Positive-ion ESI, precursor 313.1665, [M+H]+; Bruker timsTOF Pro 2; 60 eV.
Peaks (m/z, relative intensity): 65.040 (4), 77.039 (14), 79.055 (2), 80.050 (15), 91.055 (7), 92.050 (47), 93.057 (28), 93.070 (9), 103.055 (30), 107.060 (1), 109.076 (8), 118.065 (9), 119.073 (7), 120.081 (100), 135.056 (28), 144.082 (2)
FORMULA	C17H20N4O2
SMILES	CC(=O)Nc1cccc(C(C)NC(=O)NCc2cccnc2)c1
